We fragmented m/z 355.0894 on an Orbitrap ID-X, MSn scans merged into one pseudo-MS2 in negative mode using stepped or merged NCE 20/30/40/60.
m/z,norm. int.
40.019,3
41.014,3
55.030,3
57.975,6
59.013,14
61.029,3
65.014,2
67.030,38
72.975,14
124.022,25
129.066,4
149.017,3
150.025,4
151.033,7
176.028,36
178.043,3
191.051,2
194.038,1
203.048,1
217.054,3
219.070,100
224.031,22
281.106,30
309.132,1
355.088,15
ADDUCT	[M-H]-
CANDIDATE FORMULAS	C17H16F4N2S (-1.0 ppm), C14H20N4O3S2 (-2.8 ppm), C14H23ClFO5P (+3.1 ppm), C14H17FN4O4S (+3.4 ppm), C15H26Cl2O3S (-3.6 ppm); 57 CHNOPSFCl formulas within 5 ppm
FORMULA	C14H20N4O3S2
PRECURSOR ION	C14H19N4O3S2-
FRAGMENTS	224.031 C9H10N3S2-; 176.028 C8H6N3S-; 72.975 C2HOS-; 61.029 C2H5O2-; 59.013 C2H3O2-; 57.975 CNS-
SMILES	Cc1sc2nc(SCC(=O)NCCOCCO)nc(N)c2c1C
